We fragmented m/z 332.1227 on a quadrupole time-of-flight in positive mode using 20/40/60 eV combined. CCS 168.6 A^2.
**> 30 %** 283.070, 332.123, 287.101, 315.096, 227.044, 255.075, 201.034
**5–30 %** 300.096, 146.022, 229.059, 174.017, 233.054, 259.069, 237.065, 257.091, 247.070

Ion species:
[M+H]+
MONOISOTOPIC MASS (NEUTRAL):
331.1144
Candidate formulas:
C11H26ClN3O2S2 (-0.2 ppm), C14H16F3N3O3 (+3.2 ppm), C10H15F2N9S (+4.5 ppm), C8H17F3N7O2P (+6.3 ppm); 58 CHNOPSFCl formulas within 10 ppm
Molecular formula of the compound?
C14H16F3N3O3
What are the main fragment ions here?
315.096 C14H14F3N2O3+; 300.096 C13H13F3N3O2+; 287.101 C13H14F3N2O2+; 283.070 C13H10F3N2O2+; 255.075 C12H10F3N2O+; 229.059 C10H8F3N2O+; 227.044 C10H6F3N2O+; 146.022 C6H3F3N+
Structure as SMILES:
COC(=O)c1ccc(C(F)(F)F)nc1N1CCCC(C(N)=O)C1
